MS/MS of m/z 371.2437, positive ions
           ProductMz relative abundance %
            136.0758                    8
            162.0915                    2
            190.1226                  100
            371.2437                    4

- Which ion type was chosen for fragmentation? [M+H]+
- Candidate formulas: C21H30N4O2 (-1.2 ppm), C18H36F2O3S (+3.0 ppm), C16H33F3N4S (-3.7 ppm), C15H35ClN4O4 (+4.7 ppm); 19 CHNOPSFCl formulas within 5 ppm
- Based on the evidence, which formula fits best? C21H30N4O2
- What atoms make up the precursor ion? C21H31N4O2+
- Suggested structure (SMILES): COc1ccccc1N1CCC(NC2CC(Cn3cccn3)CC2O)CC1
- Instrument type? Orbitrap ID-X
- Which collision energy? NCE 30
